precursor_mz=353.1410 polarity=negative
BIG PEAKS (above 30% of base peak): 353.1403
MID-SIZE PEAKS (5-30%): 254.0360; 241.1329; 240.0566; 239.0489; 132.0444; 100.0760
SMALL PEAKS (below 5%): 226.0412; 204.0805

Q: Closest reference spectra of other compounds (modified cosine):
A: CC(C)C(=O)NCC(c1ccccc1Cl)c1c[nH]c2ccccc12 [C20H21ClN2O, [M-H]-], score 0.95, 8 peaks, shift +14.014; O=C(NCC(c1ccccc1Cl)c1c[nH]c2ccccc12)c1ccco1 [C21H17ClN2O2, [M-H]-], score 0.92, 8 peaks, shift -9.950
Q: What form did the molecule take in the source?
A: [M-H]-
Q: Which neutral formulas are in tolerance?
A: C19H27FOS2 (-1.3 ppm), C14H22N6O3S (+2.4 ppm), C21H23ClN2O (-4.6 ppm); 37 CHNOPSFCl formulas within 5 ppm
Q: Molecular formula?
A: C21H23ClN2O
Q: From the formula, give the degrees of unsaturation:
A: 11
Q: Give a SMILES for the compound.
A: CC(C)CC(=O)NCC(c1ccccc1Cl)c1c[nH]c2ccccc12
Q: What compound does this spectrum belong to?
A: N-[2-(2-chlorophenyl)-2-(1H-indol-3-yl)ethyl]-3-methylbutanamide
Q: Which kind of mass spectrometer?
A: Orbitrap ID-X
Q: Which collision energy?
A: 20% (normalized)
